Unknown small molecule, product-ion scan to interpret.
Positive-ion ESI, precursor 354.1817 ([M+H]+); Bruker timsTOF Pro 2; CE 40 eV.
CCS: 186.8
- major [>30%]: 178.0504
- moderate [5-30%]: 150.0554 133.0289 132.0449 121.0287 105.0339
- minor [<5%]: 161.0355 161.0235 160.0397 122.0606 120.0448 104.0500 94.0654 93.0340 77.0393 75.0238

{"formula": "C20H23N3O3", "smiles": "Cc1cccc(N2CCN(C(=O)c3cccc(OCC(N)=O)c3)CC2)c1", "name": "2-{3-[4-(3-methylphenyl)piperazine-1-carbonyl]phenoxy}acetamide"}
